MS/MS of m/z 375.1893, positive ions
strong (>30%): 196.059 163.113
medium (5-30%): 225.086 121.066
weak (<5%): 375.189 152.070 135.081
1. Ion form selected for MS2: [M+H]+
2. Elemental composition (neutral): C18H25F3N2O3
3. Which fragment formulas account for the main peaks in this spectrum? 225.086 C8H12F3N2O2+; 196.059 C7H9F3NO2+
4. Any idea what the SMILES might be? CCCOc1ccc(CNC(=O)N2CCC(O)(C(F)(F)F)CC2)c(C)c1
5. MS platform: Bruker timsTOF Pro 2
6. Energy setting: 20 eV
7. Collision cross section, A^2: 192.5
